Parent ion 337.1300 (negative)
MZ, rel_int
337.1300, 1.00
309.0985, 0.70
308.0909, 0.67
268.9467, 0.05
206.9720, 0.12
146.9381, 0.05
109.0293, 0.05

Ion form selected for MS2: [M-H]-. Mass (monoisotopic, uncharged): 338.1379. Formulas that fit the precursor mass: C10H22N6O5S (+0.1 ppm), C18H18N4O3 (-1.8 ppm), C10H20ClFN8O2 (-2.7 ppm); 29 CHNOPSFCl formulas within 5 ppm. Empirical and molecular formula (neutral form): C18H18N4O3. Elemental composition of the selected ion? C18H17N4O3-. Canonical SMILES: CCOc1ccc(C(=O)Nc2cccc(-c3ncn[nH]3)c2)cc1OC. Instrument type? Orbitrap ID-X. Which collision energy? 20% (normalized).
